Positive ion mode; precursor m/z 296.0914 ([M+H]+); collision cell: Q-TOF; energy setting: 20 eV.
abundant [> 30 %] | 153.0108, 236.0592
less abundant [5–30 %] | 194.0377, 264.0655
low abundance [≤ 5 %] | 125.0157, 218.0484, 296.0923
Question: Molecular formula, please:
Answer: C12H14ClN5O2
Question: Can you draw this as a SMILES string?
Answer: COCC(NC(=O)c1ccc(C)c(Cl)c1)c1nnn[nH]1
